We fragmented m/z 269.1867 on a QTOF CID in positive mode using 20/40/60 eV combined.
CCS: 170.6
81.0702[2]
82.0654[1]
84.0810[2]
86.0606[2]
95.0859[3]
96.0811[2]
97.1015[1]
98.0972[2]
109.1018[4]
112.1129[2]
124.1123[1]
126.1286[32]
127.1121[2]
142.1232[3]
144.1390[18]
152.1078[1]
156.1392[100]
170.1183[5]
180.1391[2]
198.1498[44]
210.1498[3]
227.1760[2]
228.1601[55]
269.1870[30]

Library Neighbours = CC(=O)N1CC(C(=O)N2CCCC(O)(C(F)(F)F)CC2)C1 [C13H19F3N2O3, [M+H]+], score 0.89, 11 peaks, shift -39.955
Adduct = [M+H]+
Candidate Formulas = C11H25FN2O4 (-1.5 ppm), C14H24N2O3 (+2.7 ppm), C9H25ClN6O (+5.9 ppm), C12H21FN6 (-6.5 ppm), C14H27ClF2 (+9.3 ppm); 10 CHNOPSFCl formulas within 10 ppm
Formula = C14H24N2O3
Smiles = C(=O)(C1CN(C(C)=O)C1)N1CCC(CO)(CCC)C1
